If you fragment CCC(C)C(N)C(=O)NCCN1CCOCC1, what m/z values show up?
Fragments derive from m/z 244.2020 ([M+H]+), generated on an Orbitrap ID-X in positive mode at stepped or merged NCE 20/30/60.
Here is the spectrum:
MZ|Abundance|Ion
44.0494|12|C2H6N+
69.0696|18|C5H9+
72.0441|33|C3H6NO+
86.0962|100|C5H12N+
114.0911|16|C6H12NO+
131.1178|6|C6H15N2O+
157.1334|38|C8H17N2O+
244.2021|94|C12H26N3O2+
